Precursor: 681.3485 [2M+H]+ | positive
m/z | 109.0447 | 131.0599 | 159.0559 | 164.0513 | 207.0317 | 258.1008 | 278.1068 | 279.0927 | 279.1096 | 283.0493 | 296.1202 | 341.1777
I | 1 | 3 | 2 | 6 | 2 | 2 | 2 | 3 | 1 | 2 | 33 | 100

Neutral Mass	340.1699
Formula	C19H21FN4O
Rdbe	11
Smiles	CN(C)Cc1ccc(CNC(=O)Cc2n[nH]c3ccccc23)cc1F
Instrument	Bruker timsTOF Pro 2
Collision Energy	stepped 20/40/60 eV
Ccs	238.7
